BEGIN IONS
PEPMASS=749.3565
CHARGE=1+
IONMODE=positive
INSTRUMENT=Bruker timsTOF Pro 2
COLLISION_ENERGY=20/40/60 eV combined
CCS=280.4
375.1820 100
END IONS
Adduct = [2M+H]+
Neutral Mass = 374.1743
Formula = C22H22N4O2
Smiles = CC(=O)N1CCc2cc(C(=O)Nc3ccc4nc(N(C)C)ccc4c3)ccc21
